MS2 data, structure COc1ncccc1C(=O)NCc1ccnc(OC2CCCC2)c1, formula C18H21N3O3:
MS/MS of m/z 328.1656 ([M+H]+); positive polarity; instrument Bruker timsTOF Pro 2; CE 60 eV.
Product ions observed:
78.034:73[C5H4N+] 80.050:36[C5H6N+] 94.029:4[C5H4NO+] 95.061:2[C5H7N2+] 106.029:17[C6H4NO+] 108.045:18[C6H6NO+] 110.061:4[C6H8NO+] 122.024:5[C6H4NO2+] 123.056:10[C6H7N2O+] 124.063:2[C6H8N2O+] 136.040:100[C7H6NO2+] 139.087:2[C7H11N2O+] 199.074:2
